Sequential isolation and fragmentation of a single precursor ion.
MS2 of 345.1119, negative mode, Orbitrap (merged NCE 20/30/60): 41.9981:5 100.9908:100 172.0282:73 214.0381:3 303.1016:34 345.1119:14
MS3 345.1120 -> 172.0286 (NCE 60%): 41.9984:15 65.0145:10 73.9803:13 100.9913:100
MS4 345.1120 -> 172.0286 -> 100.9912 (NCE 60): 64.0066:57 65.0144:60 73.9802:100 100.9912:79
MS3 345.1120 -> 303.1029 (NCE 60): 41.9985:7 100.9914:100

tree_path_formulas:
C17H18ClN4O2- -(C11H11NO)-> C6H7ClN3O- -(C3H5NO)-> C3H2ClN2-
C17H18ClN4O2- -(C2H2O)-> C15H16ClN4O-
- Adduct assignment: [M-H]-
- Formula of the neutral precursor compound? C17H19ClN4O2
- Give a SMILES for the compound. c1nn(CCC(=O)NC2CCN(C(C)=O)c3ccccc32)cc1Cl
